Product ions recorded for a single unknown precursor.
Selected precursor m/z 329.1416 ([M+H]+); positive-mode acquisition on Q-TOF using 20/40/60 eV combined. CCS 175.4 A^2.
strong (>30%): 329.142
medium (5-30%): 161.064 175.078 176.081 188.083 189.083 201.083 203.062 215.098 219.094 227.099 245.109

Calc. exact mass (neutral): 328.1336
Annotation, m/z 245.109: C14H14FN2O+
Proposed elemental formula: C17H17FN4O2
Inferred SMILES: Cc1cc(N2CC(O)CC2c2nnc(C)o2)c2cccc(F)c2n1
